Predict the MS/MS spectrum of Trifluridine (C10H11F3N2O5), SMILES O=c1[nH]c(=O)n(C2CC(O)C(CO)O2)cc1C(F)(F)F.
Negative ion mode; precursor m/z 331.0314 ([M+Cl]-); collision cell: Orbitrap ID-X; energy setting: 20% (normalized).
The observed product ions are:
295.054, 74 / 252.048, 2 / 179.007, 100
